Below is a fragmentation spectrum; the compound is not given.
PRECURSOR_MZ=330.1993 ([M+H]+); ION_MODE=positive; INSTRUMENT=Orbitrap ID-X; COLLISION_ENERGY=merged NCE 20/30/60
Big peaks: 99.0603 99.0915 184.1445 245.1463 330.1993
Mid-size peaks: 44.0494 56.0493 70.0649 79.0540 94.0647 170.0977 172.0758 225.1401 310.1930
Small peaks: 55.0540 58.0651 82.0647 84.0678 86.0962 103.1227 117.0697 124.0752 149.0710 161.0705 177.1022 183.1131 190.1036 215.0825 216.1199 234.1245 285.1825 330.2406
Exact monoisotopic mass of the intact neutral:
329.1915
What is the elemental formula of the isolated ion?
C16H26F2N3O2+
What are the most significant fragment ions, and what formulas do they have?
245.1463 C12H19F2N2O+; 225.1401 C12H18FN2O+; 184.1445 C9H18N3O+; 99.0915 C5H11N2+; 99.0603 C6H8F+; 79.0540 C6H7+; 70.0649 C4H8N+; 56.0493 C3H6N+
Looking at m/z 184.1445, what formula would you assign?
C9H18N3O+
Lost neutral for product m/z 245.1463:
C4H7NO
Empirical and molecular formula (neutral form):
C16H25F2N3O2
Hydrogen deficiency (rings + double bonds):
5
Groups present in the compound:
amide, tertiary amine, piperazine
Translate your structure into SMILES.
O=C(CN1CCN(C(=O)C2CCCC(F)(F)C2)CC1)NC1CC1
What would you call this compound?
N-cyclopropyl-2-[4-(3,3-difluorocyclohexanecarbonyl)piperazin-1-yl]acetamide
